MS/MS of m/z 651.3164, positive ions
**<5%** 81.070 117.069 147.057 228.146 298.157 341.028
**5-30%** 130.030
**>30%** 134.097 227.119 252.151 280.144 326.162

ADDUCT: [2M+H]+
FORMULA: C17H19N5O2
SMILES: N#Cc1cccc(C(=O)NC2CCCCC2n2cc(CO)nn2)c1
INSTRUMENT: Bruker timsTOF Pro 2
COLLISION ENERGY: 40 eV
CCS: 236.0
